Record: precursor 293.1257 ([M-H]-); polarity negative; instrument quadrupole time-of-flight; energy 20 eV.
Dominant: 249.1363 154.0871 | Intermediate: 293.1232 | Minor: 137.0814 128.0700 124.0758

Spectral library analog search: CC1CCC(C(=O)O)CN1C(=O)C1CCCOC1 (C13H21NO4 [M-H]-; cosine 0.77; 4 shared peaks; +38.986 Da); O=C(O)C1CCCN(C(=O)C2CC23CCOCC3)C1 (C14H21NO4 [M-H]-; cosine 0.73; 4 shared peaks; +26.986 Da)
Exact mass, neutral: 294.1328
Which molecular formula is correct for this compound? C13H18N4O4
Which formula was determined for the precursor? C13H17N4O4-
Can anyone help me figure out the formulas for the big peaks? 249.1363 C12H17N4O2-; 154.0871 C8H12NO2-
Structural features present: carboxylic acid; amide
What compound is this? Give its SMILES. Cc1nnc2n1CC(C(=O)O)N(C(=O)C1CC(C)CO1)C2
Name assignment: 3-methyl-7-(4-methyloxolane-2-carbonyl)-5H,6H,7H,8H-[1,2,4]triazolo[4,3-a]pyrazine-6-carboxylic acid
